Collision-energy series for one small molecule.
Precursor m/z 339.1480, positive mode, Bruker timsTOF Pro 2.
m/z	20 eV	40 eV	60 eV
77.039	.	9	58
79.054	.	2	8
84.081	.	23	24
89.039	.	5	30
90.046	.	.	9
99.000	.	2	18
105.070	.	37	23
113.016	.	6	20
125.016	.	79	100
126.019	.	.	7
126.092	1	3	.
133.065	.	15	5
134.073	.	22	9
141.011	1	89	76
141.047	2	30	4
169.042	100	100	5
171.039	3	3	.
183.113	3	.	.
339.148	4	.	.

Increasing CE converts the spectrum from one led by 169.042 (C9H10ClO+) to one led by 125.016 (C7H6Cl+).
1. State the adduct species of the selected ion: [M+H]+
2. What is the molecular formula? C17H23ClN2O3
3. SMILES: CCOc1cc(Cl)ccc1CNC(=O)C1(C)CCN(C(C)=O)C1
